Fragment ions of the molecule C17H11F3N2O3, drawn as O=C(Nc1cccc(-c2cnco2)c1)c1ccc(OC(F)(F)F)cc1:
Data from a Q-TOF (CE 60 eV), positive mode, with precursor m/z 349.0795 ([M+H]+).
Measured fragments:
74.015;54 = C6H2+
75.023;137 = C6H3+
77.039;22 = C6H5+
95.029;1000
104.049;20 = C7H6N+
116.049;30 = C8H6N+
123.035;54
132.044;51
133.026;30 = C6H4F3+
161.021;373 = C7H4F3O+
165.070;23
189.017;827 = C8H4F3O2+
Collision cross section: 190.2
